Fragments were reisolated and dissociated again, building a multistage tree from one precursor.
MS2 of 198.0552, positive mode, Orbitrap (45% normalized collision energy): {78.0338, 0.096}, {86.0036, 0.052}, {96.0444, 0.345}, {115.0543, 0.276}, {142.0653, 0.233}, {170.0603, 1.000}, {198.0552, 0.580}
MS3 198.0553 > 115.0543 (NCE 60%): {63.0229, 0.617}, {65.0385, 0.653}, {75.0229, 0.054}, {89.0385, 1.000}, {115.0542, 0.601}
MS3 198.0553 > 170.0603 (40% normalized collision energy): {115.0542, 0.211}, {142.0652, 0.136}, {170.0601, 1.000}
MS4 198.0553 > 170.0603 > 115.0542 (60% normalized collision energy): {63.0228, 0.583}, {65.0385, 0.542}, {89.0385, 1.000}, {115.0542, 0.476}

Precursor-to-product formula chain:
C12H8NO2+ -(CO)-> C11H8NO+ -(C2HNO)-> C9H7+
{"adduct": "[M+H-H2O]+", "formula": "C12H9NO3", "smiles": "O=C(O)c1ccccc1Oc1ccccn1", "name": "2-(pyridin-2-yloxy)benzoic acid"}
